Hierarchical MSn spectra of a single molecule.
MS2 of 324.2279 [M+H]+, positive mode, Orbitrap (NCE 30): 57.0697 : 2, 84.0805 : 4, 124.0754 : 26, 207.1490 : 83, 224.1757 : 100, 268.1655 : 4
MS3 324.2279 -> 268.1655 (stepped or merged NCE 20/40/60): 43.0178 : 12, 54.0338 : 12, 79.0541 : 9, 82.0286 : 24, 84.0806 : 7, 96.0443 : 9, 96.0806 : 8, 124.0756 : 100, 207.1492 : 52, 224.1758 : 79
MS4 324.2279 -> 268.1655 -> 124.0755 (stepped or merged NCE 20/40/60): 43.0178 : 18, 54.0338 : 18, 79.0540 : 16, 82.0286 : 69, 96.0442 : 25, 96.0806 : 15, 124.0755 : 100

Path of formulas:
C17H30N3O3+ -(C4H8)-> C13H22N3O3+ -(C6H12N2O2)-> C7H10NO+
So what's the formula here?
C17H29N3O3
Putative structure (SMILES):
O(C(=O)NC1CCN(Cc2ncoc2C(C)C)CC1)C(C)(C)C
